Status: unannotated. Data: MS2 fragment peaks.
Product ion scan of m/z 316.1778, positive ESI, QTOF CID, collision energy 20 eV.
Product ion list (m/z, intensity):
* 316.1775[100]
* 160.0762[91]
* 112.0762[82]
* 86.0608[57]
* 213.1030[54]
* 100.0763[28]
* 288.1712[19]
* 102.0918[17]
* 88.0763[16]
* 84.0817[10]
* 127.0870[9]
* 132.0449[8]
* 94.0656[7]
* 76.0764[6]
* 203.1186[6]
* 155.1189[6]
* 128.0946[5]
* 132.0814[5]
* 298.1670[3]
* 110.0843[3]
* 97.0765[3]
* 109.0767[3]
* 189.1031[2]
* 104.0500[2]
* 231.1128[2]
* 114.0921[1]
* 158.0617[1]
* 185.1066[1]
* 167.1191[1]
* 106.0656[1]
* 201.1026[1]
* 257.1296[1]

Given [M+H]+, one obtains M = 316.1778 - 1.0073 = 315.1705 Da.
23 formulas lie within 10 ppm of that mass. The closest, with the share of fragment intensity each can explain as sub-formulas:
C13H22FN5O3 -0.5 ppm, 64%
C14H26N3O3P -2.1 ppm, 58%
C16H21N5O2 +3.2 ppm, 100%
C11H21F4N5O +7.3 ppm, 61%
C16H21N5O2 is favoured by the fragmentation data (+3.2 ppm; RDBE 9).
Given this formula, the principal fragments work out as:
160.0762 C10H10NO+, loss of C6H12N4O
132.0449 C8H6NO+, loss of C8H16N4O
94.0656 C6H8N+, loss of C10H14N4O2
88.0763 C4H10NO+, loss of C12H12N4O
86.0608 C4H8NO+, loss of C12H14N4O
Answer: C16H21N5O2, CN(CCO)Cc1cn(C2CCN(c3ccccc3)C2=O)nn1
Chiral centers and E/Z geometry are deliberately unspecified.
